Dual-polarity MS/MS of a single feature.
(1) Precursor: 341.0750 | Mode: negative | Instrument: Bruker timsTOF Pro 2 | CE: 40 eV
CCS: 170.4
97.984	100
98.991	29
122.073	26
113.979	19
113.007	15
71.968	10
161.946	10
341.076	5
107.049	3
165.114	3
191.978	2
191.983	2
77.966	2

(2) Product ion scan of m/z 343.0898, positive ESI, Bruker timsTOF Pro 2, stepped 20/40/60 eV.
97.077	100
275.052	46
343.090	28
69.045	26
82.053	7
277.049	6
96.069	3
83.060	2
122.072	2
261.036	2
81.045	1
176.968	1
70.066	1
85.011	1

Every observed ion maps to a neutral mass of 342.0823 from 341.0750 as [M-H]-; 342.0825 from 343.0898 as [M+H]+.
{"formula": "C13H18N4O3S2", "fragments": "from the [M-H]- precursor, 122.073 C6H8N3-; 113.007 C5H5OS-", "smiles": "COc1ccsc1S(=O)(=O)N1CCN(C)C(c2ncc[nH]2)C1"}
